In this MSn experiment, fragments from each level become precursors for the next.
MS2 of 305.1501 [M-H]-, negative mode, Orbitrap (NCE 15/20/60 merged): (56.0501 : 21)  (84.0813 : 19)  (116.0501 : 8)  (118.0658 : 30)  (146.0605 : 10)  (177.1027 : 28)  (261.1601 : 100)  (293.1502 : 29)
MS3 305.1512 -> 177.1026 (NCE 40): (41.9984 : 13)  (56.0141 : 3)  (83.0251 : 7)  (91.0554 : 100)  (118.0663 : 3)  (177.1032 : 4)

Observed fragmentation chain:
C16H21N2O4- -(C6H8O3)-> C10H13N2O-
Provide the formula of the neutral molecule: C16H22N2O4
Please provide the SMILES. Cc1cccc(C(NC(=O)N(C)C2CCOCC2)C(=O)O)c1
